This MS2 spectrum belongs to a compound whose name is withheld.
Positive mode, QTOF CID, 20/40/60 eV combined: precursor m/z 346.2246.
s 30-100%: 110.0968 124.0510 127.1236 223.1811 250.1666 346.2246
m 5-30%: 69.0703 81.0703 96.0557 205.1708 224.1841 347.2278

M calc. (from [M+H]+): 346.2246 - 1.0073 = 345.2173 Da
10 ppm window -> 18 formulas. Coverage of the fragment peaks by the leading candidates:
C15H28FN5O3 -0.9 ppm, 77%
C16H32N3O3P -2.3 ppm, 77%
C18H27N5O2 +2.5 ppm, 89%
C17H32ClN3O2 -2.8 ppm, 60%
C15H31N5O2S -7.3 ppm, 77%
The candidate C18H27N5O2 wins on explained fragment intensity; error +2.5 ppm, RDBE 8.
Assigned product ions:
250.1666 C12H20N5O+, loss of C6H8O
223.1811 C13H23N2O+, loss of C5H5N3O
205.1708 C13H21N2+, loss of C5H7N3O2
127.1236 C7H15N2+, loss of C11H13N3O2
124.0510 C5H6N3O+, loss of C13H22N2O
110.0968 C7H12N+, loss of C11H16N4O2
96.0557 C4H6N3+, loss of C14H22N2O2
81.0703 C6H9+, loss of C12H19N5O2
69.0703 C5H9+, loss of C13H19N5O2
Match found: C18H27N5O2 / Cc1n[nH]c(CC(=O)N2CC3CCC(NC(=O)C4CCCC4)C3C2)n1
